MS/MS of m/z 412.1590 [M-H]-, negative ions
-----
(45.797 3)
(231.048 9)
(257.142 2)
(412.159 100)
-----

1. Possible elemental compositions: C23H27NO4S (+0.5 ppm), C18H30F3NO2S2 (-1.8 ppm), C17H30Cl2F5N (-3.1 ppm); 59 CHNOPSFCl formulas within 5 ppm
2. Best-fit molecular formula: C23H27NO4S
3. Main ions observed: 231.048 C13H11O2S-
4. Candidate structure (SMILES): CC1(CNC(=O)c2cccc(S(=O)(=O)Cc3ccccc3)c2)CCOC1C1CC1
5. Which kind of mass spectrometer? Orbitrap ID-X
6. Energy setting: 20% (normalized)
